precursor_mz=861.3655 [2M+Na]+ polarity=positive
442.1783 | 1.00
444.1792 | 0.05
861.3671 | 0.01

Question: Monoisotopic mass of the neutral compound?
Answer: 419.1879
Question: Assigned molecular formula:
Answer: C21H29N3O4S
Question: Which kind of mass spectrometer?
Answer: Bruker timsTOF Pro 2
Question: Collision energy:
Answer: 20 eV
Question: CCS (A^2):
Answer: 278.4
